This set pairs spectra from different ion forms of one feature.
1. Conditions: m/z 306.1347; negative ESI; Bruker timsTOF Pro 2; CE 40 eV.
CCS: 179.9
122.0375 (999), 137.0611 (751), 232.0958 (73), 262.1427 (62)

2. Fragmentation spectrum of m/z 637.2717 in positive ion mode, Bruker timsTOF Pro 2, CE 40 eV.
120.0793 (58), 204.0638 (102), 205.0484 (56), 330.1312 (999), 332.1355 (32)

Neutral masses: 307.1420 from 306.1347 as [M-H]-, 307.1412 from 637.2717 as [2M+Na]+.
formula	C16H21NO5
fragments	from the [2M+Na]+ precursor, 330.1312 C16H21NNaO5+, 205.0484 C11H9O4+, 204.0638 C9H11NNaO3+, 120.0793 C6H11NNa+
smiles	COc1cc(OC)cc(C(=O)NC2(C(=O)O)CCCCC2)c1
name	1-(3,5-dimethoxybenzamido)cyclohexane-1-carboxylic acid
